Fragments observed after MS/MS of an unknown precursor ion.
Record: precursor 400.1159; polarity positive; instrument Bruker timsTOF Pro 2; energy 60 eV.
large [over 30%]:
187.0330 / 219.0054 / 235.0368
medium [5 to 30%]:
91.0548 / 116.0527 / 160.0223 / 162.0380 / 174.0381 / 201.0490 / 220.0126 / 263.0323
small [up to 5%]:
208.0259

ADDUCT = [M+H]+
FORMULA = C20H21N3O2S2
SMILES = C(NC(=O)CSc1ncnc2sc3c(c12)CCCC3)c1ccccc1OC
